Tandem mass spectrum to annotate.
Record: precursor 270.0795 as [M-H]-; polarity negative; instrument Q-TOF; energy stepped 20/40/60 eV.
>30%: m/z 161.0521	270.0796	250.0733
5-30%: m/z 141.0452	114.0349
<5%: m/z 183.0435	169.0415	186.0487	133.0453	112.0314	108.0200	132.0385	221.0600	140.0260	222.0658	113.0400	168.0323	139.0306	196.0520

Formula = C13H10FN5O
Smiles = O=C(Nc1cn[nH]c1)c1c[nH]nc1-c1ccccc1F
